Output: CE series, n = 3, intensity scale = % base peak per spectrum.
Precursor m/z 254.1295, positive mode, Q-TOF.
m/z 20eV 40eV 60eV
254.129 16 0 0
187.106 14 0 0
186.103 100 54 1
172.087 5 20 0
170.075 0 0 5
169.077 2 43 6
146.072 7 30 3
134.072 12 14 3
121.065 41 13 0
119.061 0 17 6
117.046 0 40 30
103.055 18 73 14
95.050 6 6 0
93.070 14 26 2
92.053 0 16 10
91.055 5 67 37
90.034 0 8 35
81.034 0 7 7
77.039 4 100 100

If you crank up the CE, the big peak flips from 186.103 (C11H12N3+) to 77.039 (C6H5+).
Fragmented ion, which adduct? [M+H]+. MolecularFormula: C15H15N3O. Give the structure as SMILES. Cc1ccc(C#N)c(N2CCCC2c2ccco2)n1.
